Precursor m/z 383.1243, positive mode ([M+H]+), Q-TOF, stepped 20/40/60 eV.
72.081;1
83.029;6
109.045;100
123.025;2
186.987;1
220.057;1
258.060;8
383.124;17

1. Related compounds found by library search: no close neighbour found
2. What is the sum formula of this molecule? C18H20F2N2O3S
3. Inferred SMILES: CCN(CC)S(=O)(=O)c1ccc(F)c(C(=O)NCc2ccc(F)cc2)c1
